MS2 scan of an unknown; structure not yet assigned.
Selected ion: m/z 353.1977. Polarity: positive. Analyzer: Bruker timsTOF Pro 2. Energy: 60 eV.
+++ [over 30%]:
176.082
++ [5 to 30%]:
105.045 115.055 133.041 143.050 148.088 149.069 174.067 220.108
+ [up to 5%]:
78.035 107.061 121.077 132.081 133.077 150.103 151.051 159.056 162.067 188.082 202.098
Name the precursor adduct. [M+H]+
Determine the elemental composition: C20H24N4O2
Give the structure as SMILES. n1c(N2CCOCC2)ccc(NC(=O)C2(N)Cc3ccccc3C2)c1C
Proper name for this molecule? 2-amino-N-[2-methyl-6-(morpholin-4-yl)pyridin-3-yl]-2,3-dihydro-1H-indene-2-carboxamide
